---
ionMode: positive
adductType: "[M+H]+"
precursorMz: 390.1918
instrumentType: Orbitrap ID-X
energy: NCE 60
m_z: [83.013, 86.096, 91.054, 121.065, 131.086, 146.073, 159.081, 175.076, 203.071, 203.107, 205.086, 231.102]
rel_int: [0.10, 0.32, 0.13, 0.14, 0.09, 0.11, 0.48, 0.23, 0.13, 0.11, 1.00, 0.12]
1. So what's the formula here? C21H27NO6
2. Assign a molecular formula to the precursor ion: C21H28NO6+
3. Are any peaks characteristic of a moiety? 86.096 = leucine/isoleucine immonium
4. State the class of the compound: Organic acids and derivatives > Carboxylic acids and derivatives
5. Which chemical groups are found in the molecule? carboxylic acid; amide; benzene ring
6. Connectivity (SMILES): CCc1cc(=O)oc2c(C)c(OC(C)C(=O)NC(CC(C)C)C(=O)O)ccc12
7. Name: EiM07-16861
